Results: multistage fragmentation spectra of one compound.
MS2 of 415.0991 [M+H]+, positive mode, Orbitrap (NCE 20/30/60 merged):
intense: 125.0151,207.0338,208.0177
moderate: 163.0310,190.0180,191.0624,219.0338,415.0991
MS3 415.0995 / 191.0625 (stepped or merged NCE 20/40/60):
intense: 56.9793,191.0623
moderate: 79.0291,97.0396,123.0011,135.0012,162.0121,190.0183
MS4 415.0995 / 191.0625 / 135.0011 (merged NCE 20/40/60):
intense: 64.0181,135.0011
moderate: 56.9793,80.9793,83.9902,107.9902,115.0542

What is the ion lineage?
C20H20ClN4O2S+, minus C8H8N4O2S gives C12H12Cl+
What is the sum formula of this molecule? C20H19ClN4O2S
Can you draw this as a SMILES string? O=C(NCC1(c2cccc(Cl)c2)CCOCC1)c1csc(-c2cnccn2)n1
